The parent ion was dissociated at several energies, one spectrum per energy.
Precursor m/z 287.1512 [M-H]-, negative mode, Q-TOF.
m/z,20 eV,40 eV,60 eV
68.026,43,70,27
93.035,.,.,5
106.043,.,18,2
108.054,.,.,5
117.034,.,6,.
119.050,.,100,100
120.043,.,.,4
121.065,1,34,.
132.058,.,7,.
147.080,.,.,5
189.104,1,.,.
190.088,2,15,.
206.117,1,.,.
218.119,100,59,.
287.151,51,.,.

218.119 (C13H16NO2-) rules the low-energy spectrum, and 119.050 (C8H7O-) rules the high-energy one.
Based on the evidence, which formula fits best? C15H20N4O2. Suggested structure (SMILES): c1cc(O)ccc1CCC(C)NC(=O)CCn1ccnn1.
